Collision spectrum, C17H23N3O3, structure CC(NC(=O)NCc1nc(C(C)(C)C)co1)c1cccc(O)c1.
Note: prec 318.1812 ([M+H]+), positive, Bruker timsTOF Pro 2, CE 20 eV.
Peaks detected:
155.1187 : 100 | 138.0920 : 27 | 121.0655 : 20 | 198.1244 : 16 | 181.0979 : 8 | 318.1821 : 5 | 110.0974 : 3
